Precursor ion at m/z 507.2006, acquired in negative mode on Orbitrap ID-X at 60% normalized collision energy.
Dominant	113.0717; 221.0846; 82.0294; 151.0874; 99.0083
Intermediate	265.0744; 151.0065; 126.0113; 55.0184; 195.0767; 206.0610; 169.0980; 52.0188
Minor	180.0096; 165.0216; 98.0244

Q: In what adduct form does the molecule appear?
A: [M-H]-
Q: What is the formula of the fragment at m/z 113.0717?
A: C5H9N2O-
Q: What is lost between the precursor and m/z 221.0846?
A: C12H18N2O6
Q: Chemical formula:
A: C24H33ClN4O6
Q: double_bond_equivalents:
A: 10
Q: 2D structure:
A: CCOC1OC(=O)CC1NC(=O)C1CCCN1C(=O)C(NC(=O)c1ccc(N)c(Cl)c1)C(C)(C)C
Q: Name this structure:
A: Belnacasan
